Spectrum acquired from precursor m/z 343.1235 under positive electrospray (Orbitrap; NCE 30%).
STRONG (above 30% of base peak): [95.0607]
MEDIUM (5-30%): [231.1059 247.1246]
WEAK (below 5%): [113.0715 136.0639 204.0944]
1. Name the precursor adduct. [M+H]+
2. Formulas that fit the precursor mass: C14H19FN4O3S (+0.1 ppm), C11H24Cl2N6S (+0.6 ppm), C12H13F3N8O (-0.6 ppm), C10H18N10S2 (+1.4 ppm), C9H14F4N8O2 (-4.0 ppm); 35 CHNOPSFCl formulas within 5 ppm
3. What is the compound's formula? C14H19FN4O3S
4. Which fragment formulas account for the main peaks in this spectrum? 95.0607 C5H7N2+
5. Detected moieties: alcohol, aniline nitrogen, sulfonamide, benzene ring, pyrazole, aryl fluoride
6. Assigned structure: CC(CO)NS(=O)(=O)c1cc(F)ccc1NCc1ccn(C)n1
